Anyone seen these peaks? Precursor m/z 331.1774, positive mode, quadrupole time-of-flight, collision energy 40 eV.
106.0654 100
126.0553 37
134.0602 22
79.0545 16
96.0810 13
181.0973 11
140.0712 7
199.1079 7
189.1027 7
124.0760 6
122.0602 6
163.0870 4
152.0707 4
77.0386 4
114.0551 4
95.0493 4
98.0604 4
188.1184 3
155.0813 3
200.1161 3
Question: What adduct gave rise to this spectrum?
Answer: [M+H]+
Question: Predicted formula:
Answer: C17H22N4O3
Question: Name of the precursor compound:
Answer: 1-[1-(6-ethylpyridine-2-carbonyl)azetidin-3-yl]-N-methyl-5-oxopyrrolidine-3-carboxamide
Question: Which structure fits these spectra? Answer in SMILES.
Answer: CCc1cccc(C(=O)N2CC(N3CC(C(=O)NC)CC3=O)C2)n1
